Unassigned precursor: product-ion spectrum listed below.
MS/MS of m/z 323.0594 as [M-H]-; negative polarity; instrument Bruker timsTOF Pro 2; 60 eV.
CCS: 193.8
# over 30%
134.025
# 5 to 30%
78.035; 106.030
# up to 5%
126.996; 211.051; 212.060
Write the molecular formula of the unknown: C18H13ClN2O2
Which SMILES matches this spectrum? O=C(Nc1ccc(Oc2ccccc2Cl)cc1)c1cccnc1
